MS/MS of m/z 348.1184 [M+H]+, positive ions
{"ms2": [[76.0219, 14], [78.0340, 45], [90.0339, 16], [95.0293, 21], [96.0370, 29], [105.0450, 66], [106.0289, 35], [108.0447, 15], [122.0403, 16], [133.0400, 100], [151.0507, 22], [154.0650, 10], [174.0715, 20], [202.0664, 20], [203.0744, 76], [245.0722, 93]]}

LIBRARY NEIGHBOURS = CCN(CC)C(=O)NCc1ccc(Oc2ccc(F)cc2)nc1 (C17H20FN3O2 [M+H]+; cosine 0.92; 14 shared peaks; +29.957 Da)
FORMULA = C17H18FN3O2S
FRAGMENTS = 245.0722 C13H10FN2O2+; 203.0744 C12H10FNO+; 133.0400 C7H5N2O+; 105.0450 C6H5N2+; 78.0340 C5H4N+
SMILES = O=C(NCc1ccc(Oc2ccc(F)cc2)nc1)N1CCSCC1
NAME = N-{[6-(4-fluorophenoxy)pyridin-3-yl]methyl}thiomorpholine-4-carboxamide
INSTRUMENT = Bruker timsTOF Pro 2
COLLISION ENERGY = 60 eV
CCS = 187.8
